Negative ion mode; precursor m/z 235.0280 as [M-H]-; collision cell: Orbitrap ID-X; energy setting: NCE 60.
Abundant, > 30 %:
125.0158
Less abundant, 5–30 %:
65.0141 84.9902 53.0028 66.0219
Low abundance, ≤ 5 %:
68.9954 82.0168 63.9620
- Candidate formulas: C11H9ClN2O2 (+0.1 ppm), C8H12O6S (-0.8 ppm), C8H10ClFN2O3 (-4.8 ppm), C9H13FO2S2 (+5.0 ppm); 13 CHNOPSFCl formulas within 5 ppm
- Which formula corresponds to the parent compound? C11H9ClN2O2
- Which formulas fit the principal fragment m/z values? 125.0158 C7H6Cl-; 66.0219 C3H2N2-; 65.0141 C3HN2-
- Detected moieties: carboxylic acid; benzene ring; pyrazole; aryl chloride
- Structure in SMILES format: O=C(O)c1cnn(Cc2ccc(Cl)cc2)c1
- Any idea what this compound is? 1-(4-chlorobenzyl)-1H-pyrazole-4-carboxylic acid
